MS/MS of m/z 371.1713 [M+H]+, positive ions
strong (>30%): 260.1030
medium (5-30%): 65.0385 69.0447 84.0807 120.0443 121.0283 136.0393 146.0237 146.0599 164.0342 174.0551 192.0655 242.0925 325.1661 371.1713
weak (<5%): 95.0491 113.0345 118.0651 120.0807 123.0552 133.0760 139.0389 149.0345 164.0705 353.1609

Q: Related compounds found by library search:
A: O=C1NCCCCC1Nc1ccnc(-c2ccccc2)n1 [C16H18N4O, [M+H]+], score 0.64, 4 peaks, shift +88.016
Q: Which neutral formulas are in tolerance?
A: C19H22N4O4 (-0.2 ppm), C10H24FN8O4P (-0.5 ppm), C13H23N8O3P (+2.6 ppm), C14H22F4N4O3 (+3.3 ppm); 38 CHNOPSFCl formulas within 5 ppm
Q: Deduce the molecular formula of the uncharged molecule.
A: C19H22N4O4
Q: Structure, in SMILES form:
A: O=C(CCn1ccnc1)Nc1cccc(C(=O)N2CCCCC2C(=O)O)c1
Q: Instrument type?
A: Orbitrap ID-X, MSn scans merged into one pseudo-MS2
Q: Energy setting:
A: stepped or merged NCE 20/30/40/60
